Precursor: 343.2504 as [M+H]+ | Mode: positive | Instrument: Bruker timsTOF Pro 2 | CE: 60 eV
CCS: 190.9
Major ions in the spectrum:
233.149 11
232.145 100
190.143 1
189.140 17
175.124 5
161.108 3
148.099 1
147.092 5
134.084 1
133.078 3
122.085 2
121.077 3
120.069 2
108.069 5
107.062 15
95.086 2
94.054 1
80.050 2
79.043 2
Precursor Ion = C20H31N4O+
Formula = C20H30N4O
Groups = aniline nitrogen; urea; pyridine; piperidine; pyrrolidine
Smiles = O=C(NCCC1CCN(c2ccncc2)CC1)N1CC2CCCC2C1
Name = N-{2-[1-(pyridin-4-yl)piperidin-4-yl]ethyl}-octahydrocyclopenta[c]pyrrole-2-carboxamide
